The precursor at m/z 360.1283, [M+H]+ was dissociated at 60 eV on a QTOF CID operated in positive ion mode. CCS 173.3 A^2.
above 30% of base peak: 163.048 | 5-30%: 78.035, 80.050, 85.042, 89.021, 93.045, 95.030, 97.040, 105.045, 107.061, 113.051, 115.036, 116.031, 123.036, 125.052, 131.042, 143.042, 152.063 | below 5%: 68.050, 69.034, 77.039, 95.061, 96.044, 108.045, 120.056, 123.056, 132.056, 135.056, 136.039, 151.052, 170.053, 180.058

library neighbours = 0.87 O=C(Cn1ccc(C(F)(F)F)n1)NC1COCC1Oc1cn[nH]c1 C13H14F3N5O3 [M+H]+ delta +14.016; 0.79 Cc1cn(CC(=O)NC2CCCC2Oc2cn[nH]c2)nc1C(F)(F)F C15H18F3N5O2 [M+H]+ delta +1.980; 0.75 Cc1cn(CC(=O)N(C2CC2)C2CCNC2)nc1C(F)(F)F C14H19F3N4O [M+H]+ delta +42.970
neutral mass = 359.1205
formula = C14H16F3N5O3
fragments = 163.048 C6H6F3N2+; 116.031 C5H4F2N+; 113.051 C5H6FN2+
groups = amide; pyrazole; trifluoromethyl
smiles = Cc1cn(CC(=O)NC2COCC2Oc2cn[nH]c2)nc1C(F)(F)F
